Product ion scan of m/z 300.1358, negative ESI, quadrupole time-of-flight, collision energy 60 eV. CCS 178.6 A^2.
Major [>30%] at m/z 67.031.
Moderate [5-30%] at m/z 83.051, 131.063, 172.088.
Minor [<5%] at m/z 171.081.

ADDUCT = [M-H]-
FORMULA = C16H19N3O3
SMILES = CC(C)(CC(=O)Nc1cccc(Cn2cccn2)c1)C(=O)O
NAME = 2,2-dimethyl-3-({3-[(1H-pyrazol-1-yl)methyl]phenyl}carbamoyl)propanoic acid
